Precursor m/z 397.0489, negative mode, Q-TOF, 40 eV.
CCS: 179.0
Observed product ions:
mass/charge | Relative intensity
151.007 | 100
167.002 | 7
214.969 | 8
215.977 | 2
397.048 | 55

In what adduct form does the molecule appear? [M-H]-. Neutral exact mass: 398.0560. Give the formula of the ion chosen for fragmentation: C14H13F4N2O5S-. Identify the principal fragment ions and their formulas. 214.969 C7H2FNO4S-. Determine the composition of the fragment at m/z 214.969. C7H2FNO4S-. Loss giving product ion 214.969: C7H11F3NO. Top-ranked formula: C14H14F4N2O5S. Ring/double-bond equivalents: 7. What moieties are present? methoxy, sulfonamide, benzene ring, piperidine, trifluoromethyl, aryl fluoride. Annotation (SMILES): COC1(C(F)(F)F)CCN(S(=O)(=O)c2cc3oc(=O)[nH]c3cc2F)CC1. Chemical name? 5-fluoro-6-{[4-methoxy-4-(trifluoromethyl)piperidin-1-yl]sulfonyl}-2,3-dihydro-1,3-benzoxazol-2-one.
